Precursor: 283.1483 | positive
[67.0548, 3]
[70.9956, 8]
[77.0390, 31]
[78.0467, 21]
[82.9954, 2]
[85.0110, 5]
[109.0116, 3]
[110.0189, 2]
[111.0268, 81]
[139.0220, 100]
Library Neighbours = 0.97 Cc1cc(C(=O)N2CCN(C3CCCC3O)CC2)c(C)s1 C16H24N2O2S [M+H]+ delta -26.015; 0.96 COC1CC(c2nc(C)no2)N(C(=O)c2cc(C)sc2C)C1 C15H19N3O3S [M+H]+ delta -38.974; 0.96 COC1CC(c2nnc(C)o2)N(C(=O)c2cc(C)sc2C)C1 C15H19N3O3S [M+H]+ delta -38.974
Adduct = [M+H]+
Formula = C14H22N2O2S
Fragments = 139.0220 C7H7OS+; 111.0268 C6H7S+; 78.0467 C6H6+; 67.0548 C5H7+
Smiles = Cc1cc(C(=O)N2CCN(CC(C)O)CC2)c(C)s1
Instrument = Bruker timsTOF Pro 2
Collision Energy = 60 eV
Ccs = 171.2
